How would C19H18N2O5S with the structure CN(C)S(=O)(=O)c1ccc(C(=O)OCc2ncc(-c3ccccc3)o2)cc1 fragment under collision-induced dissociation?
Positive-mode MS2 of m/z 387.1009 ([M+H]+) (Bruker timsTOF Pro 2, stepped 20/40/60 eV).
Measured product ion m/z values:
mz,RA,Ion
77.039,8.1,C6H5+
103.055,100.0,
105.034,9.0,C7H5O+
158.061,86.4,C10H8NO+
Ion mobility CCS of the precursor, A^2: 201.8
